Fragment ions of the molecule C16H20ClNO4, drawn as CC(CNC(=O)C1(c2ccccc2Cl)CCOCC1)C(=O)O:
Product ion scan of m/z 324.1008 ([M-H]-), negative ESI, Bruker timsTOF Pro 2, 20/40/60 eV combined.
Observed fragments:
intense (> 30 %): 324.1010; 202.0875 | faint (≤ 5 %): 195.0593; 159.0821; 158.0569; 178.0673; 172.0789
